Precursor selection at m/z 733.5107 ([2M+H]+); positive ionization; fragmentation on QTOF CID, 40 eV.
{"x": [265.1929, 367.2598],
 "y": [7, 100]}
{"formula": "C20H34N2O4", "precursor_ion": "C40H69N4O8+", "fragments": "367.2598 C20H35N2O4+, 265.1929 C15H25N2O2+", "smiles": "CC(C)CC1CC(C(=O)N2CCC(OCC3CCCO3)CC2)CC(=O)N1", "name": "6-(2-methylpropyl)-4-{4-[(oxolan-2-yl)methoxy]piperidine-1-carbonyl}piperidin-2-one"}
